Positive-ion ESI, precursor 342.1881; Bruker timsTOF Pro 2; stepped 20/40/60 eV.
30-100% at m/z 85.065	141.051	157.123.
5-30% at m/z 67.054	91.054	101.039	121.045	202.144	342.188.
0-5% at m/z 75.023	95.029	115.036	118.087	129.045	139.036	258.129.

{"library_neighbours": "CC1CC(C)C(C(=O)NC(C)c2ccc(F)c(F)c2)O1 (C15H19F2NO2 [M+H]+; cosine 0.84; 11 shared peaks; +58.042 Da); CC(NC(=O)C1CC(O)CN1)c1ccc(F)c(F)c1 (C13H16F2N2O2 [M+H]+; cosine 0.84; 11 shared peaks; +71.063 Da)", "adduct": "[M+H]+", "formula": "C18H25F2NO3", "precursor_ion": "C18H26F2NO3+", "fragments": "202.144 C10H20NO3+; 157.123 C9H17O2+; 141.051 C8H7F2+; 121.045 C8H6F+; 101.039 C8H5+; 91.054 C7H7+; 85.065 C5H9O+; 67.054 C5H7+", "smiles": "CC(NC(=O)C(OCC1CCCO1)C(C)C)c1ccc(F)c(F)c1", "name": "N-[1-(3,4-difluorophenyl)ethyl]-3-methyl-2-[(oxolan-2-yl)methoxy]butanamide"}
